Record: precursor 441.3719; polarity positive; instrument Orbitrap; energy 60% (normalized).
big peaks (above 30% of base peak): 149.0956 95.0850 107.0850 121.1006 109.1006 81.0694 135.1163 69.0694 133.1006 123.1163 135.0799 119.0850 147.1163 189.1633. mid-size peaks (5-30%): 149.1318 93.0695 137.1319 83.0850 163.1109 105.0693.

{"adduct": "[M+H]+", "precursor_ion": "C30H49O2+", "fragments": "149.0956 C10H13O+, 135.1163 C10H15+, 121.1006 C9H13+, 109.1006 C8H13+, 107.0850 C8H11+, 95.0850 C7H11+, 81.0694 C6H9+, 69.0694 C5H9+", "diagnostic_ions": "69.0694 = prenyl cation", "formula": "C30H48O2", "rdbe": "7", "class": "Prenol lipids", "np_class": "Terpenoids > Triterpenoids", "name": "neoilexonol", "smiles": "CC1CCC2(C)CCC3(C)C(=CC(=O)C4C5(C)CCC(O)C(C)(C)C5CCC43C)C2C1C"}
